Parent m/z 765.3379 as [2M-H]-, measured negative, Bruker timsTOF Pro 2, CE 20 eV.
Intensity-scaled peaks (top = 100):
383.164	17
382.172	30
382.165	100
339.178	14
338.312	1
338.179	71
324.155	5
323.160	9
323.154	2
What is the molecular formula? C22H25NO5
Structure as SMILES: CCOc1ccc(C(=O)N2CCC(C(=O)O)(c3ccccc3)CC2)cc1OC
